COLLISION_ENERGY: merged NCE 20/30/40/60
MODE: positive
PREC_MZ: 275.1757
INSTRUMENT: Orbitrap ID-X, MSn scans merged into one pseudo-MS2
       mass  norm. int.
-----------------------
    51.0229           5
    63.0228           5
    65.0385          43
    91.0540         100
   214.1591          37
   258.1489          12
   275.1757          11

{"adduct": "[M+H]+", "candidate_formulas": "C16H22N2O2 (+1.1 ppm), C9H22N8S (-1.4 ppm), C13H23FN2O3 (-3.1 ppm), C11H23ClN6 (+4.2 ppm), C14H27O3P (-5.0 ppm)", "formula": "C16H22N2O2", "fragments": "258.1489 C16H20NO2+, 214.1591 C15H20N+, 91.0540 C7H7+, 65.0385 C5H5+, 63.0228 C5H3+", "smiles": "C1CCC2(N)CCC1(NC(=O)OCc1ccccc1)C2"}
